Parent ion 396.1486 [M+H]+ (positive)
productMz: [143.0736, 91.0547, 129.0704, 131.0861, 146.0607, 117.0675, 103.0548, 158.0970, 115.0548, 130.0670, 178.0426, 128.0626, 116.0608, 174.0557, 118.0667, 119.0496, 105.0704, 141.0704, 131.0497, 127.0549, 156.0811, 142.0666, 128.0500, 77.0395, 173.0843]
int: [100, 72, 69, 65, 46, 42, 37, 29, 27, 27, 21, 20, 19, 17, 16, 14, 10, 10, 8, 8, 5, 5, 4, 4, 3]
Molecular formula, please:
C22H22ClN3O2
What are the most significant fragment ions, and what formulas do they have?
158.0970 C11H12N+; 146.0607 C9H8NO+; 143.0736 C10H9N+; 131.0861 C10H11+; 129.0704 C10H9+; 115.0548 C9H7+; 103.0548 C8H7+; 91.0547 C7H7+
Anything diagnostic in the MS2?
130.0670 = indolylmethyl (quinolinium); 91.0547 = benzyl/tropylium
Annotation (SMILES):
O=C(NCCc1c[nH]c2cc(Cl)ccc12)N1CCC2(C1)OCc1ccccc12
Library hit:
N-[2-(6-chloro-1H-indol-3-yl)ethyl]-3H-spiro[2-benzofuran-1,3'-pyrrolidine]-1'-carboxamide
Which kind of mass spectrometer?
Bruker timsTOF Pro 2
Collision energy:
60 eV
CCS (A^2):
191.2
